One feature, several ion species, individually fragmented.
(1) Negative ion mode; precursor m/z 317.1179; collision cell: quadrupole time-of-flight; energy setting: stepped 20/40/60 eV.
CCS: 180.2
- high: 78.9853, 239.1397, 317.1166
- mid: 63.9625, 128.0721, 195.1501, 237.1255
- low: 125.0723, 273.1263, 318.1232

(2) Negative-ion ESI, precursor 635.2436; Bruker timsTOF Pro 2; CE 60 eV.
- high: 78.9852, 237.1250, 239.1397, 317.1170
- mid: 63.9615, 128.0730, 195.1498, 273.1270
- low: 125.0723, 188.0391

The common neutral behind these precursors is 318.1252 from 317.1179 as [M-H]-; 318.1254 from 635.2436 as [2M-H]-.
- Assigned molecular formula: C13H22N2O5S
- Key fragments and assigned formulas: from the [M-H]- precursor, 239.1397 C12H19N2O3-, 237.1255 C12H17N2O3-, 195.1501 C11H19N2O-, 128.0721 C6H10NO2-, 78.9853 CH3O2S-
- Canonical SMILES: CS(=O)(=O)N1CCCCC1C(=O)N1CCCC(C(=O)O)C1
